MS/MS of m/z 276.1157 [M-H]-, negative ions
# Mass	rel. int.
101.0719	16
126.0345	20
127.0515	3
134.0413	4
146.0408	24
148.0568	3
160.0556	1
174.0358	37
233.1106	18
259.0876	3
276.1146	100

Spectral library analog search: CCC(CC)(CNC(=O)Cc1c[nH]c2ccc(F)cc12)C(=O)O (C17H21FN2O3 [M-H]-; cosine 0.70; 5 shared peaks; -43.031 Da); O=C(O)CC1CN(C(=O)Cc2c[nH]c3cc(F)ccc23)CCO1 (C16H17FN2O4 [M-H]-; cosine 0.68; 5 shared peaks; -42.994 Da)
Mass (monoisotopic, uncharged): 277.1227
Possible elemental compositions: C14H16FN3O2 (+1.2 ppm), C9H19F4N3S (-2.2 ppm), C9H17ClFN7 (+4.2 ppm), C13H21ClFNO2 (-5.4 ppm), C9H19N5O3S (+7.6 ppm); 18 CHNOPSFCl formulas within 10 ppm
Composition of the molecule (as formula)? C14H16FN3O2
Which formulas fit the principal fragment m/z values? 259.0876 C14H12FN2O2-; 233.1106 C13H14FN2O-; 174.0358 C10H5FNO-; 146.0408 C9H5FN-; 134.0413 C8H5FN-; 126.0345 C9H4N-; 101.0719 C4H9N2O-
Anyone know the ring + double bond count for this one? 8
What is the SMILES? CCN(CC(N)=O)C(=O)Cc1c[nH]c2ccc(F)cc12
Which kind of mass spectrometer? Bruker timsTOF Pro 2
Collision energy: 20/40/60 eV combined
Collision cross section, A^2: 169.5
